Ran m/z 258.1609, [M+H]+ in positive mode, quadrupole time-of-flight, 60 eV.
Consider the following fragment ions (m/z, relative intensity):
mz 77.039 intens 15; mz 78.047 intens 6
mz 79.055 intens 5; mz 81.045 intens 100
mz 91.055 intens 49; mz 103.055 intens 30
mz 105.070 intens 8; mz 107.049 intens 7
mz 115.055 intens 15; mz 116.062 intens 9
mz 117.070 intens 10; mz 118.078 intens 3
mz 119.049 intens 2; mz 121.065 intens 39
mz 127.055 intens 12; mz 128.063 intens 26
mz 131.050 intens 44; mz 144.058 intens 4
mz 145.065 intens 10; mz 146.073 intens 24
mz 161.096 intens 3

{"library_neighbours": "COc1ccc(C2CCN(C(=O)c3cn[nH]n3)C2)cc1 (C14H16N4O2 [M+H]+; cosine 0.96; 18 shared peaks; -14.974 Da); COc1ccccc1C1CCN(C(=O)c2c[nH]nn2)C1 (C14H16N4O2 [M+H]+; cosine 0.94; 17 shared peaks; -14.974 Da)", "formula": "C15H19N3O", "rdbe": "8", "smiles": "COc1cccc(C2CCCN2Cc2c[nH]cn2)c1", "name": "4-{[2-(3-methoxyphenyl)pyrrolidin-1-yl]methyl}-1H-imidazole"}
